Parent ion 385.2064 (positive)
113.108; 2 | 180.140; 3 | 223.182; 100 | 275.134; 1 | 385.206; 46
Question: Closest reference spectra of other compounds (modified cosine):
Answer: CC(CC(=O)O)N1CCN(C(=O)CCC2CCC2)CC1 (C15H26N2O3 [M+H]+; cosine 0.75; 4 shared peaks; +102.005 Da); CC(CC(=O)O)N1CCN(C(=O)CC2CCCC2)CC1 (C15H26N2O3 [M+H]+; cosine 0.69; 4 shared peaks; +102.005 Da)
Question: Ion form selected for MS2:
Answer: [M+H]+
Question: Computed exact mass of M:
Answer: 384.1984
Question: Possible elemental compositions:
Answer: C19H35Cl2FO2 (-1.8 ppm), C21H28N4OS (+1.9 ppm), C12H28N6O8 (+5.9 ppm), C20H27F3N2O2 (-8.7 ppm); 65 CHNOPSFCl formulas within 10 ppm
Question: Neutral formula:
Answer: C21H28N4OS
Question: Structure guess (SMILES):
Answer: O=C(CC1CCCC1)NC1CCN(Cc2nnc(-c3ccccc3)s2)CC1
Question: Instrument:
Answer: Bruker timsTOF Pro 2
Question: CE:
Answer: 20 eV
Question: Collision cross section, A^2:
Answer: 200.5
